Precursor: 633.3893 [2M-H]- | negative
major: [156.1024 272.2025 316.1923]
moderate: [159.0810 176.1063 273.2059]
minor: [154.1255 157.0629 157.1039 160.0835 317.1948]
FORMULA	C19H27NO3
FRAGMENTS	316.1923 C19H26NO3-, 272.2025 C18H26NO-, 176.1063 C11H14NO-, 159.0810 C11H11O-, 156.1024 C8H14NO2-
SMILES	Cc1ccc(CCC(=O)N2CCCC(CC(=O)O)CC2)c(C)c1
INSTRUMENT	Bruker timsTOF Pro 2
COLLISION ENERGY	60 eV
CCS	251.8
